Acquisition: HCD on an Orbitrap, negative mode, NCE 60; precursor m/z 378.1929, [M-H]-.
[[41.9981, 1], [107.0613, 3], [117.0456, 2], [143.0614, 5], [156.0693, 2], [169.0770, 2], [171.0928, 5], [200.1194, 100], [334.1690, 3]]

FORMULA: C21H25N5O2
FRAGMENTS: 200.1194 C12H14N3-; 171.0928 C11H11N2-; 143.0614 C9H7N2-
SMILES: CC1Cc2c(C(=O)N3CCC(c4c[nH]c5ncccc45)CC3)n[nH]c2C(C)O1
